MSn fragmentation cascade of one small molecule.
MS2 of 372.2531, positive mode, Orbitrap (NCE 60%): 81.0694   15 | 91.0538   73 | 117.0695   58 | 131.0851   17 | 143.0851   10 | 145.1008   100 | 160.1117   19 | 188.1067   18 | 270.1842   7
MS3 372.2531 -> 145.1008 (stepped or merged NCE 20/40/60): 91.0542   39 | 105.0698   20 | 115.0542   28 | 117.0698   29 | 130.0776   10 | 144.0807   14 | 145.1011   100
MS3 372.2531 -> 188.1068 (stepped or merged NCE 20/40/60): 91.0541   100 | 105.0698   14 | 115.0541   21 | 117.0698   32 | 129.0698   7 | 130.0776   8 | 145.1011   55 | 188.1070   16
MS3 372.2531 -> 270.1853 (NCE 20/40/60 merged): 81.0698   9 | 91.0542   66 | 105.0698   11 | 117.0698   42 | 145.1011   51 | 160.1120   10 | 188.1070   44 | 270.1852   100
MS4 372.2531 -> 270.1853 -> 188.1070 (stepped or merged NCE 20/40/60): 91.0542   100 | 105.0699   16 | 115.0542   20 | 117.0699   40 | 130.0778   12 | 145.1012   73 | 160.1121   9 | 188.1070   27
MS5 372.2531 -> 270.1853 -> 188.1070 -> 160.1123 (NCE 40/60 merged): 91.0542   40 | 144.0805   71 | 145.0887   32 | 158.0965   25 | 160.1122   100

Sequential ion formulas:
C23H34NO3+ -(C12H21NO3)-> C11H13+
C23H34NO3+ -(C11H20O2)-> C12H14NO+
C23H34NO3+ -(C5H10O2)-> C18H24NO+ -(C6H10)-> C12H14NO+ -(CO)-> C11H14N+
Which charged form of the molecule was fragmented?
[M+H]+
Elemental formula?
C23H33NO3
Which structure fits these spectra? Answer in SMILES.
O=C(C1CCC(OCC2CCCO2)CC1)N1CCC(c2ccccc2)CC1
